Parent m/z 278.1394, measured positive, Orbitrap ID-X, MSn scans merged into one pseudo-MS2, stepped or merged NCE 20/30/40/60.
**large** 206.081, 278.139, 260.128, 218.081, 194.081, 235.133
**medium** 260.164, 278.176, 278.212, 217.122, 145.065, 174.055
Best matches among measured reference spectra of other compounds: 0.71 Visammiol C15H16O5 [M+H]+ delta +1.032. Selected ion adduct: [M+H-H2O]+. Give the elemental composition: C15H21NO5. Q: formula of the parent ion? C15H20NO4+. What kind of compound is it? Isoindoles and derivatives / Isoindoles. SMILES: c1(OCC(O)C(C)(C)O)cc2c(c(OC)c1C)CNC2=O. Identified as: Arcopiniol C.
